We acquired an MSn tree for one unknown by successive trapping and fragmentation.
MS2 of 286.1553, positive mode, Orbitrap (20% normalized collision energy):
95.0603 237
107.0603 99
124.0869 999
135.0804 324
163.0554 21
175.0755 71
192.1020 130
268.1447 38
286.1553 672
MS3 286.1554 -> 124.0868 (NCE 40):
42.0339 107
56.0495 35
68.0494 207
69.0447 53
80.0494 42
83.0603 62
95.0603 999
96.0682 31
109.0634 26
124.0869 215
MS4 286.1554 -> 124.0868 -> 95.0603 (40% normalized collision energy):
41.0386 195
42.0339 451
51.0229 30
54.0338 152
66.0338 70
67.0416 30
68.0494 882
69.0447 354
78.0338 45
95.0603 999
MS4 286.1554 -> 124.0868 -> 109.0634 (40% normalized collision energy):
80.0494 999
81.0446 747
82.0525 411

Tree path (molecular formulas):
C16H20N3O2+ -(C10H10O2)-> C6H10N3+ -(CH3N)-> C5H7N2+
C16H20N3O2+ -(C10H10O2)-> C6H10N3+ -(CH3)-> C5H7N3+
Which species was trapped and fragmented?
[M+H]+
Q: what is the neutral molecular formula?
C16H19N3O2
In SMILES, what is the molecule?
C1CN(C(=O)C(C)c2cccc(OC)c2)Cc2cn[nH]c21
